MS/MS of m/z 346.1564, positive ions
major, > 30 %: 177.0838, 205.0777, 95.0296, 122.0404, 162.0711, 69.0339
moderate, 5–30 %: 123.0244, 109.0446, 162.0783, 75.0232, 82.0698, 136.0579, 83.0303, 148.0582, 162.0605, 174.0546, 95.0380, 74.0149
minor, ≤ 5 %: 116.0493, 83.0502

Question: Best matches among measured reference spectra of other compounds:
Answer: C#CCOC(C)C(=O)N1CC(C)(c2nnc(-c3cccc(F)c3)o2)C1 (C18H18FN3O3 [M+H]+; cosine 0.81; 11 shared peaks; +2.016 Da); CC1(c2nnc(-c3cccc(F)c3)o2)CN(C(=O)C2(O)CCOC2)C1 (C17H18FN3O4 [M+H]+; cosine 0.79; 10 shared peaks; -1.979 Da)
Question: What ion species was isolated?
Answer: [M+H]+
Question: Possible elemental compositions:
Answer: C18H20FN3O3 (+0.7 ppm), C16H25FNO4P (-4.1 ppm), C13H18F3N7O (-9.8 ppm); 58 CHNOPSFCl formulas within 10 ppm
Question: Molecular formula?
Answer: C18H20FN3O3
Question: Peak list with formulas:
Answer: 205.0777 C11H10FN2O+; 177.0838 C10H10FN2+; 162.0605 C9H7FN2+; 109.0446 C7H6F+; 95.0296 C6H4F+; 83.0502 C5H7O+; 75.0232 C6H3+; 69.0339 C4H5O+
Question: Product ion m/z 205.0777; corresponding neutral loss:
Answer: C7H11NO2
Question: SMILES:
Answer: O=C(CC1CCOC1)N1CC(C)(c2nnc(-c3cccc(F)c3)o2)C1
Question: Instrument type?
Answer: Bruker timsTOF Pro 2
Question: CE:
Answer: 60 eV
Question: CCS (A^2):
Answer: 186.3
